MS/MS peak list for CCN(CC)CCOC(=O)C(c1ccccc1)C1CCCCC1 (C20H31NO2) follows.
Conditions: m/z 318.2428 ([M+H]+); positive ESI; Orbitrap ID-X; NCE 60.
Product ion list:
# BIG PEAKS
91.0540 [C7H7+]
# MID-SIZE PEAKS
163.0755 [C10H11O2+]	105.0697 [C8H9+]	100.1119 [C6H14N+]	95.0853 [C7H11+]	72.0805 [C4H10N+]	55.0541 [C4H7+]
# SMALL PEAKS
117.0698 [C9H9+]	83.0853 [C6H11+]	81.0697 [C6H9+]	44.0494 [C2H6N+]
